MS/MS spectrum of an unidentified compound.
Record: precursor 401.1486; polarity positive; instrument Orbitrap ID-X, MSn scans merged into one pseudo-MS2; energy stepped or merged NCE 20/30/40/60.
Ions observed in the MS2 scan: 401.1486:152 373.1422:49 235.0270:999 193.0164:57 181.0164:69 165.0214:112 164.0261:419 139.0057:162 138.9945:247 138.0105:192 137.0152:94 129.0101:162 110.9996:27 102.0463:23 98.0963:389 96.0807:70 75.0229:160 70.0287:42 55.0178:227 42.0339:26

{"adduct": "[M+H]+", "formula": "C19H21ClN6O2", "smiles": "c1cc(-c2nnc(CCC(=O)N3CCC(Cn4ccnn4)CC3)o2)ccc1Cl"}
